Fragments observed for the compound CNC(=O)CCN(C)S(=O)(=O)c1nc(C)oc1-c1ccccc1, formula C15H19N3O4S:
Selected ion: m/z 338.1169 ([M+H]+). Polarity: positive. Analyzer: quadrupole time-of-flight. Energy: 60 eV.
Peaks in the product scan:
strong (>30%): 77.0394 [C6H5+] 89.0394 105.0341
medium (5-30%): 103.0549 116.0503 [C8H6N+] 130.0659 [C9H8N+]
weak (<5%): 93.9966 [CH4NO2S+] 117.0338 158.0608 [C10H8NO+]
Ion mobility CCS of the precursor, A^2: 174.9
